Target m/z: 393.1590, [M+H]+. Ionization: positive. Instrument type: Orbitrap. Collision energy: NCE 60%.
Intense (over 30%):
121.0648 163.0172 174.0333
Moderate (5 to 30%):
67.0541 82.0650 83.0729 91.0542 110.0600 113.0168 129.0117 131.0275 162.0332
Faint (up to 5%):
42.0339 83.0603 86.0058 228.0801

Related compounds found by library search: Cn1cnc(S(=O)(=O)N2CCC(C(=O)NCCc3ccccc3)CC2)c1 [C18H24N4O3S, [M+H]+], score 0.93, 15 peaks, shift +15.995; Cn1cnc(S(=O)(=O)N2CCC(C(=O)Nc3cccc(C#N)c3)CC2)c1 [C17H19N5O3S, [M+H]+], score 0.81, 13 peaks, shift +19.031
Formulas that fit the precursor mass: C18H24N4O4S (-0.3 ppm), C10H26ClFN8O3S (-1.0 ppm), C18H27ClF2N2OS (+4.2 ppm), C17H27F2N2O2PS (+4.7 ppm); 70 CHNOPSFCl formulas within 5 ppm
Elemental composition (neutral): C18H24N4O4S
What's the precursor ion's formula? C18H25N4O4S+
Major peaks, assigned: 174.0333 C5H8N3O2S+; 129.0117 C4H5N2OS+; 121.0648 C8H9O+; 110.0600 C6H8NO+; 91.0542 C7H7+; 83.0729 C5H9N+; 82.0650 C5H8N+; 67.0541 C5H7+
Molecular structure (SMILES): COc1cccc(CNC(=O)C2CCN(S(=O)(=O)c3cn(C)cn3)CC2)c1
Give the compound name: N-[(3-METHOXYPHENYL)METHYL]-1-[(1-METHYL-1H-IMIDAZOL-4-YL)SULFONYL]PIPERIDINE-4-CARBOXAMIDE
